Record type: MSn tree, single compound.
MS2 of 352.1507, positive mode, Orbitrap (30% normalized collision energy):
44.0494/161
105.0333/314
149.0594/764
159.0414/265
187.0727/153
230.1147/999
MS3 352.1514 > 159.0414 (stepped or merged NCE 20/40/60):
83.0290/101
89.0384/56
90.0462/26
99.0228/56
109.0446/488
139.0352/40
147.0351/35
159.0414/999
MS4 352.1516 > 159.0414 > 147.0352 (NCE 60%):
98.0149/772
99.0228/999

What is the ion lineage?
C19H21F3NO2+ -(C11H15NO2)-> C8H6F3+
Which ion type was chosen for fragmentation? [M+H]+
What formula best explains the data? C19H20F3NO2
2D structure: c1(C(F)(F)F)cccc(CC(C)NCCOC(=O)c2ccccc2)c1
Exam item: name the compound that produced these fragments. benfluorex
